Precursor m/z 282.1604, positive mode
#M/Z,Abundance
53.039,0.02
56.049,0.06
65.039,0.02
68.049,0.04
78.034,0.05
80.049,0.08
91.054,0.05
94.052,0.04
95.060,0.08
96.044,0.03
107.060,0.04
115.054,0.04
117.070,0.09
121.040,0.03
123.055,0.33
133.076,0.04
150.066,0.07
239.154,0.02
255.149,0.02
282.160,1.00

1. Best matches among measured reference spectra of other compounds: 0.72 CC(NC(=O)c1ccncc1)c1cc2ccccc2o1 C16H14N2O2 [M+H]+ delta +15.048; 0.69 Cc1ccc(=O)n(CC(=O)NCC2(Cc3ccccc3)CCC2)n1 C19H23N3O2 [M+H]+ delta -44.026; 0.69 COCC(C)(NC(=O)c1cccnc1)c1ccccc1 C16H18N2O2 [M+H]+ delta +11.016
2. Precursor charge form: [M+H]+
3. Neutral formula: C17H19N3O
4. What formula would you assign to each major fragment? 150.066 C7H8N3O+; 123.055 C6H7N2O+; 117.070 C9H9+; 95.060 C5H7N2+; 80.049 C5H6N+
5. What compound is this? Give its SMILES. NC(=O)c1cnccc1N1CCC(c2ccccc2)CC1
6. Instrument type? Orbitrap ID-X, MSn scans merged into one pseudo-MS2
7. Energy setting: merged NCE 20/40/60
